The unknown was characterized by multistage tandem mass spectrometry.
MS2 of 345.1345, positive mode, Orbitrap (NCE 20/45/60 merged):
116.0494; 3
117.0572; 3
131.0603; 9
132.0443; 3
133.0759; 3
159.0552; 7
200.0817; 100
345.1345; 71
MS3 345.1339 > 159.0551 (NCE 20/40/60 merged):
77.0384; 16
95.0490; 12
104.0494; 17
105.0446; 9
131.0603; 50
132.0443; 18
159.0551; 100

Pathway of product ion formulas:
C20H17N4O2+ -(C11H10N2O)-> C9H7N2O+
adduct: [M+H]+
formula: C20H16N4O2
smiles: Cc1cc(NC(=O)c2cc(-c3ccccc3)on2)n(-c2ccccc2)n1
